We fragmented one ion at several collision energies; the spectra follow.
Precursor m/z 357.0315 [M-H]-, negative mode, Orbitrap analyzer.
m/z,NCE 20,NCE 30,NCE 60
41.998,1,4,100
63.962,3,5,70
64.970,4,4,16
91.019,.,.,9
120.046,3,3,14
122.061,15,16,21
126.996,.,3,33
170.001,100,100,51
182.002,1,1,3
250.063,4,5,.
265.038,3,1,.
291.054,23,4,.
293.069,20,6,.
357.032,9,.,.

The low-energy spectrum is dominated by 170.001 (C7H5ClNO2-), the high-energy spectrum by 41.998 (CNO-).
Which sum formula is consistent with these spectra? C14H15ClN2O5S. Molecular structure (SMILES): S1(=O)(=O)CCC(C(N)=O)C12CN(C(=O)c1ccc(Cl)c(O)c1)C2.
